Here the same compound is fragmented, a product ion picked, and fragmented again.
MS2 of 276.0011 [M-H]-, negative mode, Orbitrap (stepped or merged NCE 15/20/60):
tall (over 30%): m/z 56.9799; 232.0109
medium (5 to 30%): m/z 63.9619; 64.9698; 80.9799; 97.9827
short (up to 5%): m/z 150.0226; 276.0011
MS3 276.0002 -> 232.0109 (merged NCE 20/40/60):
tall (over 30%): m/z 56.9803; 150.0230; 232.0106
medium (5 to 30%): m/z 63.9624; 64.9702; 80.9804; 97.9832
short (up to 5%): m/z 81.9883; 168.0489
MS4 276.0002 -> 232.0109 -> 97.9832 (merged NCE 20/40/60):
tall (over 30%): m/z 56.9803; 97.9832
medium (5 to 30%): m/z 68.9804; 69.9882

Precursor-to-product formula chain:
C9H10NO5S2- -(CO2)-> C8H10NO3S2- -(C4H8NO2S)-> C4H2OS-
FORMULA	C9H11NO5S2
SMILES	O=C(O)c1ccc(S(=O)(=O)N2CCOCC2)s1
